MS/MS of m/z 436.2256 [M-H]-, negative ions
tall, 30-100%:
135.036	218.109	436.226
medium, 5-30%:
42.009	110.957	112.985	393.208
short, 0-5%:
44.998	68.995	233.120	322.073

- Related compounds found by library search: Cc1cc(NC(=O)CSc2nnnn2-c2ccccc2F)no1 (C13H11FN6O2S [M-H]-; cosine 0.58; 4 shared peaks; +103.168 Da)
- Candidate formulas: C14H34ClF2N7O4 (0.0 ppm), C22H38ClF2NOS (-0.4 ppm), C19H37Cl2N5O2 (+1.0 ppm), C17H35F4N3O3S (-1.5 ppm), C23H28FN7O (-2.4 ppm); 47 CHNOPSFCl formulas within 5 ppm
- What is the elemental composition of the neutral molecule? C23H28FN7O
- Elucidated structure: n1nnc(CN2CCN(C(=O)Nc3ccc(C(C)(C)C)cc3)CC2)n1-c1ccc(F)cc1
- Which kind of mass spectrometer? Orbitrap ID-X
- Which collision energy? 20% (normalized)
